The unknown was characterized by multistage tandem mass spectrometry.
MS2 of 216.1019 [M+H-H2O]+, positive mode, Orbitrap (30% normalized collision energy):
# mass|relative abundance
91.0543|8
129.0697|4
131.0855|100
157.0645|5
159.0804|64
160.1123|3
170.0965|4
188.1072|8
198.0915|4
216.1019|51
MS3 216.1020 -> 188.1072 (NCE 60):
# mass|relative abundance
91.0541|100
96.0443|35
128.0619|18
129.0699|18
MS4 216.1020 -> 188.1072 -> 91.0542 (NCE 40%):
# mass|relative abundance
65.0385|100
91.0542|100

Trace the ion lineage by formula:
C13H14NO2+ -(CO)-> C12H14NO+ -(C5H7NO)-> C7H7+
Q: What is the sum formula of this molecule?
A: C13H15NO3
Q: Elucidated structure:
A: CN1CCC(Cc2ccccc2)(C(=O)O)C1=O
